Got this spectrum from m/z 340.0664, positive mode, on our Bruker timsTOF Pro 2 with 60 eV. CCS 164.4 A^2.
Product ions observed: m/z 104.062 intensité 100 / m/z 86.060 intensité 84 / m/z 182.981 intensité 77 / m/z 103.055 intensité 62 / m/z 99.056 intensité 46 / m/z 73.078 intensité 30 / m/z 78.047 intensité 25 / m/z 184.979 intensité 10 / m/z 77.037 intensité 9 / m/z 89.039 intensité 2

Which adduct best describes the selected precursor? [M+H]+. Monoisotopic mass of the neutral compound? 339.0582. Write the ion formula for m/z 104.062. C8H8+. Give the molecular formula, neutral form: C14H18BrN3O2. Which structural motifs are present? lactam; urea; benzene ring; aryl bromide. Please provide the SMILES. C1CN(C(=O)NCc2cc(C)ccc2Br)CCNC1=O.
